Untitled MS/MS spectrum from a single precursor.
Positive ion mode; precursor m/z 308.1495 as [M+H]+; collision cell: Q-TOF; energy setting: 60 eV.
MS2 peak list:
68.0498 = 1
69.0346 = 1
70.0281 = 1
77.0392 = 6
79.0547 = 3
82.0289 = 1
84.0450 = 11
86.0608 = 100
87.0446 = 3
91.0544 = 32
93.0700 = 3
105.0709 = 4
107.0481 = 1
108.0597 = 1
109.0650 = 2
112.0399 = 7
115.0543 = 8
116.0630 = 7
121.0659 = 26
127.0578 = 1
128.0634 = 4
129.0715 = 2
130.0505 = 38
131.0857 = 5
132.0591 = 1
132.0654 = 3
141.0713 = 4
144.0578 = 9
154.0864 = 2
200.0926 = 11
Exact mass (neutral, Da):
307.1420
Elemental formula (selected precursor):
C16H22NO5+
Main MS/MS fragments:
130.0505 C5H8NO3+, 91.0544 C7H7+, 86.0608 C4H8NO+
State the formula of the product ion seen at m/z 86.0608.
C4H8NO+
Loss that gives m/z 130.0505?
C11H14O2
Anything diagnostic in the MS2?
77.0392 = phenyl
Molecular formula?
C16H21NO5
Q: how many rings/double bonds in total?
7
Does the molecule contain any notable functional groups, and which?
carboxylic acid, amide, benzene ring, morpholine
Identify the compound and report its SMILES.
Cc1ccccc1OCCCC(=O)N1CCOCC1C(=O)O
